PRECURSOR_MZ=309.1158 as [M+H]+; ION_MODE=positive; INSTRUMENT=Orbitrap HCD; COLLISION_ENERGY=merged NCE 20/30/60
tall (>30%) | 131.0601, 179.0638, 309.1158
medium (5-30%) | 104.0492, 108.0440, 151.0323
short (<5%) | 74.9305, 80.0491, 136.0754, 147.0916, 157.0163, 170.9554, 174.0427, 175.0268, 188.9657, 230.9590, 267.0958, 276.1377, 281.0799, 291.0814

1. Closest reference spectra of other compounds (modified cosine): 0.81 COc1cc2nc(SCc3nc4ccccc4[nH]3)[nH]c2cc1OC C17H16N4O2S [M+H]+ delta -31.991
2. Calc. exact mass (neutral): 308.1096
3. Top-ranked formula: C17H16N4S
4. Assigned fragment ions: 179.0638 C9H11N2S+; 151.0323 C7H7N2S+; 131.0601 C8H7N2+
5. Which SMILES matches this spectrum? CCn1c(SCc2nc3ccccc3[nH]2)nc2ccccc21
